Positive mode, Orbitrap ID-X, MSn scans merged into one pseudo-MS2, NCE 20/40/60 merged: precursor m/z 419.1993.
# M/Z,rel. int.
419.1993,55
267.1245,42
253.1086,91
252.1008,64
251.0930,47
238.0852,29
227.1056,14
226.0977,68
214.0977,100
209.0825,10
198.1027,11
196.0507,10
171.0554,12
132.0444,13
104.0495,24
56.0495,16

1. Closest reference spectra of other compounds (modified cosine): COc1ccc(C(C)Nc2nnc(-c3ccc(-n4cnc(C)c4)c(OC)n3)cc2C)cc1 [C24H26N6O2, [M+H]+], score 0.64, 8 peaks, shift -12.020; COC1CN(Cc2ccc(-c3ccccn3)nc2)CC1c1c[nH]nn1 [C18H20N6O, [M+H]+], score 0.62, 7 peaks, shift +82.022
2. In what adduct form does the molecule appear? [M+H]+
3. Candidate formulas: C21H32ClFO5 (-0.5 ppm), C23H23FN6O (+0.7 ppm), C17H30F4N2O3S (+1.7 ppm); 68 CHNOPSFCl formulas within 5 ppm
4. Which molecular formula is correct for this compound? C23H23FN6O
5. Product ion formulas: 251.0930 C14H11N4O+, 226.0977 C13H12N3O+, 198.1027 C12H12N3+, 171.0554 C10H7N2O+, 104.0495 C7H6N+
6. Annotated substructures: methoxy, benzene ring, pyridine, imidazole, aryl fluoride
7. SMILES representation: COc1nc(-c2cc(C)c(NC(C)c3ccc(F)cc3)nn2)ccc1-n1cnc(C)c1
